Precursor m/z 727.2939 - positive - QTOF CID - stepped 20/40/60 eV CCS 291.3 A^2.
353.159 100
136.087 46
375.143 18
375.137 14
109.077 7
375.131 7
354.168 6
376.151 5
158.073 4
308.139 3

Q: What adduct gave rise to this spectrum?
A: [2M+Na]+
Q: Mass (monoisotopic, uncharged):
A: 352.1511
Q: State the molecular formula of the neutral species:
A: C17H19F3N4O
Q: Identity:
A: N,1-dimethyl-N-{[3-(trifluoromethyl)phenyl]methyl}-1H,4H,5H,6H,7H-pyrazolo[4,3-c]pyridine-4-carboxamide
Q: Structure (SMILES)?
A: CN(Cc1cccc(C(F)(F)F)c1)C(=O)C1NCCc2c1cnn2C
